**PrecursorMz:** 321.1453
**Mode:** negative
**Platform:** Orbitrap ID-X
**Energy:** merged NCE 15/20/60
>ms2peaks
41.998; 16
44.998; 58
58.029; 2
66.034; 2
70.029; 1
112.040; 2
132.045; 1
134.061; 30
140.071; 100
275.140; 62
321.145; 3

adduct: [M+HCOO]-
formula: C15H20N2O3
fragments: 275.140 C15H19N2O3-; 140.071 C7H10NO2-; 134.061 C8H8NO-; 41.998 CNO-
diagnostic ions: 41.998 = cyanate
smiles: O=C(NCCC1(O)CCC1)Nc1cccc2c1CCO2
